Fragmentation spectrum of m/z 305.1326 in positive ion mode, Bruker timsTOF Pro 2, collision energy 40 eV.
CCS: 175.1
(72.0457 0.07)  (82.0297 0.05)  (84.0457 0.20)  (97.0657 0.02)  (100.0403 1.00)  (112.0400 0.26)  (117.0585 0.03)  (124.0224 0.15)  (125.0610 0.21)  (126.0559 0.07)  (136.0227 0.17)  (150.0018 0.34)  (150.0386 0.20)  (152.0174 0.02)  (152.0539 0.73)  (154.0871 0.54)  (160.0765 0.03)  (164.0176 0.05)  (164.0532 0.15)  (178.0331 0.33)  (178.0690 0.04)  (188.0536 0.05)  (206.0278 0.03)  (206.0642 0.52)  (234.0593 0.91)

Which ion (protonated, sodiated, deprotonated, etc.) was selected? [M+H]+
Exact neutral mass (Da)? 304.1245
Deduce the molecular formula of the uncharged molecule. C16H20N2O2S
Major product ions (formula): 234.0593 C12H12NO2S+; 206.0642 C11H12NOS+; 178.0331 C9H8NOS+; 154.0871 C8H12NO2+; 152.0539 C8H10NS+; 150.0018 C7H4NOS+; 112.0400 C5H6NO2+; 100.0403 C4H6NO2+
Anyone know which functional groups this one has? amide; thioether; benzene ring
Q: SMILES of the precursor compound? O=C(CCC(=O)N1CCSc2ccccc21)NCC1CC1
